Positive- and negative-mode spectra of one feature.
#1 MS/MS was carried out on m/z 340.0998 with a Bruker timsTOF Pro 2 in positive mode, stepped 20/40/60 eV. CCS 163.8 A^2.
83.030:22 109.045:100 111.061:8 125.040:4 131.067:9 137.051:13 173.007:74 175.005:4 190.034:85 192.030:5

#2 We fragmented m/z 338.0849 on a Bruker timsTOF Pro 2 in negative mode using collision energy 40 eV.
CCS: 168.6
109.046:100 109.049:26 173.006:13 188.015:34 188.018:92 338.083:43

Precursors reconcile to 339.0925 from 340.0998 as [M+H]+; 339.0922 from 338.0849 as [M-H]-.
Question: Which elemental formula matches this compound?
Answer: C14H17F4NO2S
Question: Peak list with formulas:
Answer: from the [M-H]- precursor, 188.018 C7H7FNO2S-, 109.046 C7H6F-
Question: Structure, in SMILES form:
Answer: Cc1ccc(F)c(S(=O)(=O)NC2CCCCC2C(F)(F)F)c1
Question: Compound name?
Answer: 2-fluoro-5-methyl-N-[2-(trifluoromethyl)cyclohexyl]benzene-1-sulfonamide
